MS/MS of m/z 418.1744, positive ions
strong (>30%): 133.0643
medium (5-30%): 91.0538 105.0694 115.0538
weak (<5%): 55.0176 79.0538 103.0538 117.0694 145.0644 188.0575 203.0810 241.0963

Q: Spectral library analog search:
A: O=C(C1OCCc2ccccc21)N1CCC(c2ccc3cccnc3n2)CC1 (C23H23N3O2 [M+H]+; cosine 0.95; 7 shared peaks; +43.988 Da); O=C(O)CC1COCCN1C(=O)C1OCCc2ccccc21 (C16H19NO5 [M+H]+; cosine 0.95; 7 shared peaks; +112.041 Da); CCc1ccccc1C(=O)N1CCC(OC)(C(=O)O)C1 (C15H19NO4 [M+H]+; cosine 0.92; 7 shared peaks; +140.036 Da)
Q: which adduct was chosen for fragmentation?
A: [M+H]+
Q: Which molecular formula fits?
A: C24H23N3O4
Q: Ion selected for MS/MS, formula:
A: C24H24N3O4+
Q: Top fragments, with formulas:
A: 133.0643 C9H9O+, 115.0538 C9H7+, 105.0694 C8H9+
Q: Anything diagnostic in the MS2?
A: 91.0538 = benzyl/tropylium
Q: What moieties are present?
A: amide, methoxy, benzene ring
Q: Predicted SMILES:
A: COc1ccccc1-c1ccc(=O)n(C2CN(C(=O)C3OCCc4ccccc43)C2)n1
Q: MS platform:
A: Orbitrap ID-X
Q: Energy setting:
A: NCE 60%
